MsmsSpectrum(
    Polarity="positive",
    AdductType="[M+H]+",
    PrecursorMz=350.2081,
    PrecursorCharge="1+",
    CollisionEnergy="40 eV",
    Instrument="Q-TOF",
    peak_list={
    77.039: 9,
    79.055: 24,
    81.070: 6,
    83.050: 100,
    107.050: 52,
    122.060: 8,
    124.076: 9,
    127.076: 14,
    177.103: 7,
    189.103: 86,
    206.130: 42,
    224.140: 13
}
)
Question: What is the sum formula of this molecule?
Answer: C18H27N3O4
Question: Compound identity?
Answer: N-{[(1R,2R,4S)-4-(3-cyclopropyl-1,2,4-oxadiazol-5-yl)-2-hydroxycyclopentyl]methyl}-2-(oxan-4-yl)acetamide
Question: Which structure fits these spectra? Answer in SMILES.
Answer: O=C(CC1CCOCC1)NCC1CC(c2nc(C3CC3)no2)CC1O
